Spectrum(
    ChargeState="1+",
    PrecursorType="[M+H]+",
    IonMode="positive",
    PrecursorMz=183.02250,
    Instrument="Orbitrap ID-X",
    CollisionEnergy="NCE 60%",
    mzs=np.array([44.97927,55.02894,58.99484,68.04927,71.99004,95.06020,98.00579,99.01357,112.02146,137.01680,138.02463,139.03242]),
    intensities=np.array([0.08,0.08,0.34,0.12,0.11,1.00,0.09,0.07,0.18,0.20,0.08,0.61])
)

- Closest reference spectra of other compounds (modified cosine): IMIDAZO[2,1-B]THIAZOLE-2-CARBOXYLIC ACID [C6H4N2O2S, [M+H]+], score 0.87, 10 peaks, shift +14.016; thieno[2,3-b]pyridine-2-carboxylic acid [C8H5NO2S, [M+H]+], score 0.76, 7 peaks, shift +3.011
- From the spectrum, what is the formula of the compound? C7H6N2O2S
- Assign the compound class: Imidazothiazoles
- Groups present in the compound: carboxylic acid, imidazole, thiazole
- Structure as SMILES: Cc1nc2sccn2c1C(=O)O
